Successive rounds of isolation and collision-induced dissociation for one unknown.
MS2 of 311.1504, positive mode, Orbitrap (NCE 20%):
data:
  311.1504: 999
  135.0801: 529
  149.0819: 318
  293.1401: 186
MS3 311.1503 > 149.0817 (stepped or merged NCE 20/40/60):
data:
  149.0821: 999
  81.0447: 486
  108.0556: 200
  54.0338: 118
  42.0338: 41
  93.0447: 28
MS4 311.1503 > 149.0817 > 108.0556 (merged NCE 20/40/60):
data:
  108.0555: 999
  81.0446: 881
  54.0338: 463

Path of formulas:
C17H19N4O2+ -(C10H10O2)-> C7H9N4+ -(C2H3N)-> C5H6N3+
1. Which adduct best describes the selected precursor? [M+H]+
2. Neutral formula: C17H18N4O2
3. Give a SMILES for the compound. c1(CC(=O)Nc2cccn3nc(C)nc23)ccc(OCC)cc1
4. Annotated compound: 2-(4-ETHOXYPHENYL)-N-{2-METHYL-[1,2,4]TRIAZOLO[1,5-A]PYRIDIN-8-YL}ACETAMIDE
